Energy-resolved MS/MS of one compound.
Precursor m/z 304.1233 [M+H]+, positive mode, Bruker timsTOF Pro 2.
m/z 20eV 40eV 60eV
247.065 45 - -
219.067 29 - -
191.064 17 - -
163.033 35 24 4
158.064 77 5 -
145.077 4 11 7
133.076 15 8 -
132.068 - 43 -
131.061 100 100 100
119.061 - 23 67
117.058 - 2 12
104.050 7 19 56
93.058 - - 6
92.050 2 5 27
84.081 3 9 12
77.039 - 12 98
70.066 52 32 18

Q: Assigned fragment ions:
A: 247.065 C11H11N4OS+; 158.064 C7H12NOS+; 92.050 C6H6N+; 84.081 C5H10N+; 77.039 C6H5+; 70.066 C4H8N+
Q: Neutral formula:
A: C14H17N5OS
Q: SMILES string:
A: C=CCNC(=O)C(C)SCc1nnnn1-c1ccccc1
